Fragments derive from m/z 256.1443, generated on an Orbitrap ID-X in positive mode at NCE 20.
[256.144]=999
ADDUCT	[M+H]+
CANDIDATE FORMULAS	C15H17N3O (-0.5 ppm), C7H21N5O3S (+2.0 ppm), C10H17F4N3 (+4.6 ppm); 4 CHNOPSFCl formulas within 5 ppm
FORMULA	C15H17N3O
PRECURSOR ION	C15H18N3O+
